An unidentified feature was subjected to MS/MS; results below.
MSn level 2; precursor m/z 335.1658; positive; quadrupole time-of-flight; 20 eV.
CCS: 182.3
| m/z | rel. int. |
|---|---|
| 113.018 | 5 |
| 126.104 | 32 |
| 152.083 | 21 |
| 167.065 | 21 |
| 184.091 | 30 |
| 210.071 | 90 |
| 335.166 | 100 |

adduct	[M+H]+
formula	C15H22N6OS
smiles	CCc1nn(C)cc1NC(=O)NC1CCN(c2nccs2)CC1
